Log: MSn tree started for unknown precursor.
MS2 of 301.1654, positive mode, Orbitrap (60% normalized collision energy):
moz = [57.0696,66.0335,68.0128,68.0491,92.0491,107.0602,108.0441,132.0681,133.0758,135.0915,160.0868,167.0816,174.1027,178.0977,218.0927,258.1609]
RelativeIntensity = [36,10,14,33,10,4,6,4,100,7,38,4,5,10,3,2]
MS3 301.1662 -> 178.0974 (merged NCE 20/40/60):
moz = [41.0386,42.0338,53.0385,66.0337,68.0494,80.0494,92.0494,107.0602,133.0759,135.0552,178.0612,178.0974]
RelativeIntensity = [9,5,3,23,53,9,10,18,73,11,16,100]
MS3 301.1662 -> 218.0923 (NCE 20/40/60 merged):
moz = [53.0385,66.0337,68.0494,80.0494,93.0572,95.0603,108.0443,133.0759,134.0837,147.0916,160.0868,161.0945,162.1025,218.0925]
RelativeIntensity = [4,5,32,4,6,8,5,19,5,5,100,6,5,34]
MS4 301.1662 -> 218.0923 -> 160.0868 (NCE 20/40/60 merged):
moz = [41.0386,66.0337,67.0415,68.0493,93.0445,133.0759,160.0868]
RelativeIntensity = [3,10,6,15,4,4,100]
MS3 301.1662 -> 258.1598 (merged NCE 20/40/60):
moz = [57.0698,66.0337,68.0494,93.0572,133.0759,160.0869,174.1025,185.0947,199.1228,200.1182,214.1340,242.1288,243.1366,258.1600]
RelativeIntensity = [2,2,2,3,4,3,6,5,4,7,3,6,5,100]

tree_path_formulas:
C16H21N4O2+ -(C7H9NO)-> C9H12N3O+
C16H21N4O2+ -(CHNO)-> C15H20N3O+
Which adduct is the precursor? [M+H]+. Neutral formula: C16H20N4O2. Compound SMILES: Cc1cc(C(=O)Nc2cc(C(C)(C)C)no2)nc(C2CC2)n1.
